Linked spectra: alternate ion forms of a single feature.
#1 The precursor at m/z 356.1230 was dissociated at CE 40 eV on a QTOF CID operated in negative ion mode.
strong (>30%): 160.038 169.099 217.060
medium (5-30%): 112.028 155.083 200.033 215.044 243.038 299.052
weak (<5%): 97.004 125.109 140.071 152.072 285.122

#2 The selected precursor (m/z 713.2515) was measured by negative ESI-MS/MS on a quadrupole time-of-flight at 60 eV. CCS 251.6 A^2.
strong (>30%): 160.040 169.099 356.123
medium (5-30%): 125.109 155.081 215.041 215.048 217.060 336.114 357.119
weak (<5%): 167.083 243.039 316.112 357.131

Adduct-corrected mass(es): 357.1303 from 356.1230 as [M-H]-, 357.1294 from 713.2515 as [2M-H]-.
What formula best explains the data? C16H18F3N3O3. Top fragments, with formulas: from the [M-H]- precursor, 217.060 C9H8F3N2O-; 215.044 C9H6F3N2O-; 169.099 C8H13N2O2-; 160.038 C7H5F3N-; 155.083 C7H11N2O2-. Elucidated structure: C(C(C)C)C1NC(=O)N(CC(=O)Nc2ccc(C(F)(F)F)cc2)C1=O.
